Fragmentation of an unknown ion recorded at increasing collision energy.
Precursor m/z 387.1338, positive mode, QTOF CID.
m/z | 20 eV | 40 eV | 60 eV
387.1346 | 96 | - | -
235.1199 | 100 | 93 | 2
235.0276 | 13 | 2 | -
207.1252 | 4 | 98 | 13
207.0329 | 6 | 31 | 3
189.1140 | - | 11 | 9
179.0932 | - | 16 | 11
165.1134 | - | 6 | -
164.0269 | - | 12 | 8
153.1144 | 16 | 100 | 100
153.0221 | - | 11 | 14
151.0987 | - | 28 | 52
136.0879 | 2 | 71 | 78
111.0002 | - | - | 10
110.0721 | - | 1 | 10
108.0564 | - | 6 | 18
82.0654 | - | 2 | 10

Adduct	[M+H]+
Fragments	235.0276 C11H8ClN2O2+; 207.0329 C10H8ClN2O+; 189.1140 C10H13N4+; 179.0932 C8H11N4O+; 153.1144 C7H13N4+; 153.0221 C7H6ClN2+; 151.0987 C7H11N4+; 111.0002 C6H4Cl+
Formula	C18H19ClN6O2
Smiles	O=C(CCc1nc(-c2ccc(Cl)cc2)no1)N1CCC(c2nnc[nH]2)CC1
